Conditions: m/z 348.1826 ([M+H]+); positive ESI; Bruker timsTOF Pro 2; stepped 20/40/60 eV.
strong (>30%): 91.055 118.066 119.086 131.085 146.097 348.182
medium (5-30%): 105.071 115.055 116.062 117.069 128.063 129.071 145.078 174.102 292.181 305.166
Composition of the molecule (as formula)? C20H21N5O
Please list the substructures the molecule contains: amide, benzene ring
Report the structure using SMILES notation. Cc1ccc(-c2nnn(CC(=O)NC3CC3c3ccccc3C)n2)cc1
Identify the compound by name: 2-[5-(4-methylphenyl)-2H-1,2,3,4-tetrazol-2-yl]-N-[2-(2-methylphenyl)cyclopropyl]acetamide
